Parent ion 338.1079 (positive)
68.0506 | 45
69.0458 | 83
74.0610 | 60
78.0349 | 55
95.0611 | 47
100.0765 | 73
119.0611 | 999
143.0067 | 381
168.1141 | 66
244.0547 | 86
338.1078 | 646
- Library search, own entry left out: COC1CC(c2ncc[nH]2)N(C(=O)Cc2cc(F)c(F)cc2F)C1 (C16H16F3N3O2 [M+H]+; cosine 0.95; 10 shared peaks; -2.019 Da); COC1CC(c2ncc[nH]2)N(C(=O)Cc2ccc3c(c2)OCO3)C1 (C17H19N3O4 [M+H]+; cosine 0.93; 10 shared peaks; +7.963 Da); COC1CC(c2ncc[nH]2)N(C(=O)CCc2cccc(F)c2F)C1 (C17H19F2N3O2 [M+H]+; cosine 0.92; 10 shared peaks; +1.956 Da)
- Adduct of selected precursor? [M+H]+
- Which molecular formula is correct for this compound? C16H17ClFN3O2
- Identify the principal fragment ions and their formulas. 244.0547 C11H12ClFNO2+; 143.0067 C7H5ClF+; 100.0765 C5H10NO+; 74.0610 C3H8NO+; 69.0458 C3H5N2+; 68.0506 C4H6N+
- Can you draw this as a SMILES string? COC1CC(c2ncc[nH]2)N(C(=O)Cc2c(F)cccc2Cl)C1
- Instrument: Bruker timsTOF Pro 2
- Collision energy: stepped 20/40/60 eV
- Collision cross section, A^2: 173.0
